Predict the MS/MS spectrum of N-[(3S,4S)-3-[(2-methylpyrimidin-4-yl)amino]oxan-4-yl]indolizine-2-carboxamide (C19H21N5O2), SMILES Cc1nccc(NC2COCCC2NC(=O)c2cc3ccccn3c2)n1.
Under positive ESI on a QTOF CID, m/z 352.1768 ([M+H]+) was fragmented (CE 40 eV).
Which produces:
110.0719 / 5 C5H8N3+
116.0503 / 17 C8H6N+
122.0719 / 5 C6H8N3+
144.0451 / 100 C9H6NO+
162.1035 / 3 C9H12N3+
164.0823 / 7 C8H10N3O+
192.1142 / 15 C10H14N3O+
334.1675 / 4 C19H20N5O+
CCS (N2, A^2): 192.2
